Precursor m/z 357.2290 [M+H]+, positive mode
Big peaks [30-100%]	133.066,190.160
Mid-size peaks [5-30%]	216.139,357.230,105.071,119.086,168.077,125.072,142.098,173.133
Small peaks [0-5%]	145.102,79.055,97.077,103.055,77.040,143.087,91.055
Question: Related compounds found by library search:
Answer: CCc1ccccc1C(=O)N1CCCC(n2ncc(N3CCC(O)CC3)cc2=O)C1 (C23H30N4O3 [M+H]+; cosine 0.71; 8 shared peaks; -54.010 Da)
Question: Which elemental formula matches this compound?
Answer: C20H28N4O2
Question: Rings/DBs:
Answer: 9
Question: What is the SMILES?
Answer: Cc1noc(CCCNC(=O)N2CCCCC2c2cccc(C)c2C)n1
Question: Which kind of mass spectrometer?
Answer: Bruker timsTOF Pro 2
Question: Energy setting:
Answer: 20/40/60 eV combined
Question: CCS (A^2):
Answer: 185.5
